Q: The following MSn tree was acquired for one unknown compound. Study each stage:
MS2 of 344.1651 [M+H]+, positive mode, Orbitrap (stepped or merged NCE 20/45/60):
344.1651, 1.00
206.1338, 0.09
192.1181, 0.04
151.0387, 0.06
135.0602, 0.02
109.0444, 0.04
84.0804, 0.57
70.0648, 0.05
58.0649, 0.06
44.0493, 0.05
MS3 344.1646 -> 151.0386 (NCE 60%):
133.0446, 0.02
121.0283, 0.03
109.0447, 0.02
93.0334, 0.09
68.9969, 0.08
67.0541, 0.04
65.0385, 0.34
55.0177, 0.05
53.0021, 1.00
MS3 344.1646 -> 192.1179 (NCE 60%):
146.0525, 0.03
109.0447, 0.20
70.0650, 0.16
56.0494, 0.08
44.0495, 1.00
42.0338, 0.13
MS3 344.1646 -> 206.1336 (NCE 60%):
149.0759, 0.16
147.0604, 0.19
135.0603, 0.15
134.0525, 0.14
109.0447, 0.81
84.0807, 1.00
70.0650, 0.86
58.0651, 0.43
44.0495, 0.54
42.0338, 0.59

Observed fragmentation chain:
C20H23FNO3+ -(C12H16FN)-> C8H7O3+
C20H23FNO3+ -(C8H8O3)-> C12H15FN+
C20H23FNO3+ -(C7H6O3)-> C13H17FN+
Q: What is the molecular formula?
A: C20H22FNO3
Q: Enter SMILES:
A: CN1CCC(c2ccc(F)cc2)C(COc2ccc3c(c2)OCO3)C1
Q: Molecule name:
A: N-Methylparoxetine
